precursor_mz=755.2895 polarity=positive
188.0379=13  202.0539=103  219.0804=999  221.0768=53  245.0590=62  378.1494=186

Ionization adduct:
[2M+H]+
Based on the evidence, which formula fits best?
C18H23N3O4S
Give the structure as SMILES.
CNC(=O)C1CCS(=O)(=O)C12CN(C(=O)NC1Cc3ccccc3C1)C2
MS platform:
Bruker timsTOF Pro 2
Energy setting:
40 eV
CCS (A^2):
274.9
